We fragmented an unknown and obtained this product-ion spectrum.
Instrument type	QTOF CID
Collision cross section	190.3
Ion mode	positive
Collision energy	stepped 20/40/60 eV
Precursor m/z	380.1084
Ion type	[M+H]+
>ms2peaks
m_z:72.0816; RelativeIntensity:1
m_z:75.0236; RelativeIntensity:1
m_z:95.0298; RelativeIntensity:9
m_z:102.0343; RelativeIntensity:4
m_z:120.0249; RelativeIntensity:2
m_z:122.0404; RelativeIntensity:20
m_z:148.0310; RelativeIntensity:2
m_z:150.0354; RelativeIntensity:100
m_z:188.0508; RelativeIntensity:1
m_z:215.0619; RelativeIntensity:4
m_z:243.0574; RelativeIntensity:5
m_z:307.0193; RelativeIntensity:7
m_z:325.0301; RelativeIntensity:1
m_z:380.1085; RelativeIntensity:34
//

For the [M+H]+ case the neutral comes to 380.1084 - 1.0073 = 379.1011 Da.
Accurate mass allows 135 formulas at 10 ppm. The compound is C17H18FN3O4S (+2.4 ppm, 10 rings plus double bonds).
Assign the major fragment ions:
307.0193 C13H8FN2O4S+, loss of diethylamine (C4H11N)
243.0574 C13H8FN2O2+, loss of C4H11NO2S
215.0619 C12H8FN2O+, loss of C5H11NO3S
150.0354 C8H5FNO+, loss of C9H14N2O3S
122.0404 C7H5FN+, loss of C10H14N2O4S
102.0343 C7H4N+, loss of C10H15FN2O4S
Matched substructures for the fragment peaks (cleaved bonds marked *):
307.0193 *S(=O)(=O)c1ccc(=O)n(Cc2nc3cc(F)ccc3o2)c1
243.0574 *c1ccc(=O)n(Cc2nc3cc(F)ccc3o2)c1
150.0354 *Cc1nc2cc(F)ccc2o1
Formula C17H18FN3O4S - structure CCN(CC)S(=O)(=O)c1ccc(=O)n(Cc2nc3cc(F)ccc3o2)c1.
